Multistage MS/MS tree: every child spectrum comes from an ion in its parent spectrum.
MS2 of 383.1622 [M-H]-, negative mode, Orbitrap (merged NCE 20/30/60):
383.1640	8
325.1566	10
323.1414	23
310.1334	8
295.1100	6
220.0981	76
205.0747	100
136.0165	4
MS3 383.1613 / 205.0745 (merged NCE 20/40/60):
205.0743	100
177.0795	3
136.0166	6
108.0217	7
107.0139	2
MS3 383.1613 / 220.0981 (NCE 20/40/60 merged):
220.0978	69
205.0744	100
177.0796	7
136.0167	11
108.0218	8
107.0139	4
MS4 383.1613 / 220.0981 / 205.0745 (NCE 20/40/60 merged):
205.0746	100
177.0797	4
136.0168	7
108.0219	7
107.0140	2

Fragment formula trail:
C21H23N2O5-, minus C10H12NO2 gives C11H11NO3-
C21H23N2O5-, minus C9H9NO2 gives C12H14NO3-, minus CH3 gives C11H11NO3-
1. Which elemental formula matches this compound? C21H24N2O5
2. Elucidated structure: COc1ccc(NC(=O)COc2ccc(C(=O)N3CCCC3)cc2OC)cc1
